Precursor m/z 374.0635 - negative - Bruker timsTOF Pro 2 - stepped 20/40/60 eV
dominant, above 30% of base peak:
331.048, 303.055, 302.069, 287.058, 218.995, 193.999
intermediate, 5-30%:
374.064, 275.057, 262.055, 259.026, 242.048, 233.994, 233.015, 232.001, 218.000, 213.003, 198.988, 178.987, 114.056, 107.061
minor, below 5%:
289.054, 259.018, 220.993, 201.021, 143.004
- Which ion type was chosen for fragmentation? [M-H]-
- Empirical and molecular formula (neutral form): C14H13ClF3N5O2
- Give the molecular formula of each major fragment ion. 178.987 C7H3ClF3-, 114.056 C5H8NO2-
- Which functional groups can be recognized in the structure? carboxylic acid, tertiary amine, benzene ring, pyrrolidine, trifluoromethyl, aryl chloride
- Compound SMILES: n1nc(CN2CCCC2C(=O)O)n(-c2ccc(Cl)cc2C(F)(F)F)n1
